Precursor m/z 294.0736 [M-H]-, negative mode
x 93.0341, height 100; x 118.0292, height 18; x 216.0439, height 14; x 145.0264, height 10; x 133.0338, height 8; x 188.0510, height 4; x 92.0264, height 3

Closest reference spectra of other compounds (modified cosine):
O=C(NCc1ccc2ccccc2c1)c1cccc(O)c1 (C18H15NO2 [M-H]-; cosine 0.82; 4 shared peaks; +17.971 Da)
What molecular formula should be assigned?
C15H12F3NO2
Give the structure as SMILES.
c1(CNC(=O)c2ccccc2O)ccc(C(F)(F)F)cc1
Instrument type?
Bruker timsTOF Pro 2
CE:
60 eV
CCS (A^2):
175.3
